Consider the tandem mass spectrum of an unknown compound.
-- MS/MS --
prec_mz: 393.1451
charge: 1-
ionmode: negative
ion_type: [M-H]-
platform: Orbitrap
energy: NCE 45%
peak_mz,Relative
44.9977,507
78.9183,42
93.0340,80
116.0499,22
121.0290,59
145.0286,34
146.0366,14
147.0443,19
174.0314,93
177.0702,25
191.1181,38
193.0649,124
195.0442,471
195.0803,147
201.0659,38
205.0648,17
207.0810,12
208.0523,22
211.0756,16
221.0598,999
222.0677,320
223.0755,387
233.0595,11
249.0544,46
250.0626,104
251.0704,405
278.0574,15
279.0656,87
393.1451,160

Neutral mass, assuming [M-H]-: 393.1451 + 1.0073 = 394.1524 Da.
Got 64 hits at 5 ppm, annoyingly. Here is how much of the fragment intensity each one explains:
C20H24F2N2O2S -0.7 ppm, 99%
C22H22N2O5 -1.3 ppm, 99%
C16H23N6O4P +1.4 ppm, 98%
C15H22N8O3S -3.0 ppm, 98%
Coverage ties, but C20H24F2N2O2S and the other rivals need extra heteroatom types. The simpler C22H22N2O5 is right (-1.3 ppm; RDBE 13).
Main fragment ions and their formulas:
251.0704 C16H11O3-, loss of C6H10N2O2
223.0755 C15H11O2-, loss of C7H10N2O3
222.0677 C15H10O2-, loss of C7H11N2O3
221.0598 C15H9O2-, loss of C7H12N2O3
195.0803 C14H11O-, loss of C8H10N2O4
193.0649 C14H9O-, loss of C8H12N2O4
44.9977 CHO2-, loss of C21H20N2O3
Cleavage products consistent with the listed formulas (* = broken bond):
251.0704 *C(=C(O)c1ccccc1)C(*)c1ccc2c(c1)OCO2
Note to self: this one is CN(C)CCN1C(=O)C(=O)C(=C(O)c2ccccc2)C1c1ccc2c(c1)OCO2, C22H22N2O5.
